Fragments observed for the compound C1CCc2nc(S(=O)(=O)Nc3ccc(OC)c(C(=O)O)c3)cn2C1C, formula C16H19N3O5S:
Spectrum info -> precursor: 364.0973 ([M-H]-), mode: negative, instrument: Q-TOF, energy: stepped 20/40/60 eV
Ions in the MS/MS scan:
{"productMz": [92.0384, 93.0460, 108.0329, 134.0848, 135.0925, 150.0793, 155.9997, 197.0374, 198.0468, 199.0551, 241.1208, 256.1452, 278.0611, 320.1080, 364.0983],
 "int": [12, 11, 19, 16, 7, 6, 16, 3, 15, 5, 5, 4, 44, 100, 38]}
